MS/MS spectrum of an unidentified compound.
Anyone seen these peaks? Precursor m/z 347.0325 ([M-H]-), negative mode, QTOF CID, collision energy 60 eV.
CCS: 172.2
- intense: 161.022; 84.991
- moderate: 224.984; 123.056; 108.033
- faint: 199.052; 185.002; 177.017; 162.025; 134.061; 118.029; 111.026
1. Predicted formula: C13H11F3N2O4S
2. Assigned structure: Cn1cc(NS(=O)(=O)c2ccc(OC(F)(F)F)cc2)ccc1=O
